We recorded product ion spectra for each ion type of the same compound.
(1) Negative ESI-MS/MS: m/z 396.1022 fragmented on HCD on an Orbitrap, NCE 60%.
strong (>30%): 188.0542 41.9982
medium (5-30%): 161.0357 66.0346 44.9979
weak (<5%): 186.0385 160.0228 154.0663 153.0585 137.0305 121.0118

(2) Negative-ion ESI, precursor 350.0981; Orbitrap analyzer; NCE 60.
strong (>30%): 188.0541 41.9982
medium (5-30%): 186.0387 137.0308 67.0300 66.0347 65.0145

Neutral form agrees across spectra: 351.1040 from 396.1022 as [M+HCOO]-, 351.1054 from 350.0981 as [M-H]-.
1. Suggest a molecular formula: C19H17N3O2S
2. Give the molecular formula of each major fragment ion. from the [M+HCOO]- precursor, 188.0542 C11H10NS-; 186.0385 C11H8NS-; 161.0357 C8H5N2O2-; 66.0346 C4H4N-; 41.9982 CNO-
3. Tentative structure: NC(=O)c1cccc(NC(=O)c2c(-n3cccc3)sc3c2CCC3)c1
